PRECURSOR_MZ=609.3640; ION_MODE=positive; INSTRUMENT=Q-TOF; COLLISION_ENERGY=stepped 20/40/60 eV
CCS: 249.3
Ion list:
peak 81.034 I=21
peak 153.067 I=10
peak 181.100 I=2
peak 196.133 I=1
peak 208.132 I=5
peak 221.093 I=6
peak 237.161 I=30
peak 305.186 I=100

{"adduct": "[2M+H]+", "formula": "C17H24N2O3", "smiles": "CC1(C)CN(C(=O)C2CC(=O)N(Cc3ccco3)C2)C1(C)C"}
